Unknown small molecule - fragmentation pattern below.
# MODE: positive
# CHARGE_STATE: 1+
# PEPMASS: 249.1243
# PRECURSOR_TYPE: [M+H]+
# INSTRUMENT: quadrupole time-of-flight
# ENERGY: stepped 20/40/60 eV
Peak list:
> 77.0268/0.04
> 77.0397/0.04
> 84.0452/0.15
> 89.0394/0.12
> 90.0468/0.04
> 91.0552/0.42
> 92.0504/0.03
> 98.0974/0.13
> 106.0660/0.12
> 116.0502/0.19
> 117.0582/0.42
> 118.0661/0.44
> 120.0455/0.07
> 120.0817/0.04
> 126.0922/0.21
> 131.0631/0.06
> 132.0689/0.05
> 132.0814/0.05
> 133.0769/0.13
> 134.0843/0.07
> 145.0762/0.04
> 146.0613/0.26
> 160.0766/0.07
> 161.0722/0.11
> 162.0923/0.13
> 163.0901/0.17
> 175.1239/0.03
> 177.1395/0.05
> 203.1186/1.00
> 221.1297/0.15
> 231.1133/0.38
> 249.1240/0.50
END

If [M+H]+ is correct, the neutral compound is 249.1243 - 1.0073 = 248.1170 Da.
10 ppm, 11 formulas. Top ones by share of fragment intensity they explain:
C10H17FN2O4 -0.9 ppm, 38%
C13H16N2O3 +3.8 ppm, 95%
C11H13FN6 -6.2 ppm, 69%
C8H17ClN6O +7.2 ppm, 35%
C7H17N6O2P +7.9 ppm, 95%
Tie-break: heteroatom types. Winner C13H16N2O3 (+3.8 ppm, RDBE 7); runner-up C7H17N6O2P needs more element kinds.
Explained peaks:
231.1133 C13H15N2O2+, loss of water (H2O)
221.1297 C12H17N2O2+, loss of carbon monoxide (CO)
203.1186 C12H15N2O+, loss of formic acid (or H2O + CO) (CH2O2)
146.0613 C9H8NO+, loss of C4H9NO2
126.0922 C7H12NO+, loss of C6H5NO2
On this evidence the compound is 4-[cyclopropyl(propan-2-yl)carbamoyl]pyridine-2-carboxylic acid (C13H16N2O3), SMILES CC(C)N(C(=O)c1ccnc(C(=O)O)c1)C1CC1.
